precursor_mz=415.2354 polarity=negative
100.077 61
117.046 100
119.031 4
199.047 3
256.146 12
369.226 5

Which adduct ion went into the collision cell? [M+HCOO]-. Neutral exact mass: 370.2369. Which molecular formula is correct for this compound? C21H30N4O2. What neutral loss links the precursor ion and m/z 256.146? C7H13NO3. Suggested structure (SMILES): CC(C)CC(=O)NCCC(=O)N1CCCC(Cn2cnc3ccccc32)C1. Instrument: Bruker timsTOF Pro 2. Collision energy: 40 eV. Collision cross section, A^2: 205.1.
